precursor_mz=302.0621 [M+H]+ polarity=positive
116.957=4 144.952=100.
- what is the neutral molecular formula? C13H16ClNO3S
- SMILES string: O=C(O)CCC1CCCN(C(=O)c2ccsc2Cl)C1
- So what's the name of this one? 3-[1-(2-chlorothiophene-3-carbonyl)piperidin-3-yl]propanoic acid
- Instrument: Bruker timsTOF Pro 2
- Collision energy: 40 eV
- Collision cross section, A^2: 161.3
